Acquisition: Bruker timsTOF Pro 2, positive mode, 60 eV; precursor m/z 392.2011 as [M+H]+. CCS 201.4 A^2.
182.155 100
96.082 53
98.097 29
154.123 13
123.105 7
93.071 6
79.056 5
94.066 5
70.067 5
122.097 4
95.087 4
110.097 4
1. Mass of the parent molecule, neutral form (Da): 391.1930
2. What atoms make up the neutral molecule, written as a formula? C20H29N3O3S
3. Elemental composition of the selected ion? C20H30N3O3S+
4. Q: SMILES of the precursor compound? NC(=O)CSc1ccccc1NC(=O)CN1CCC(C2CCCOC2)CC1
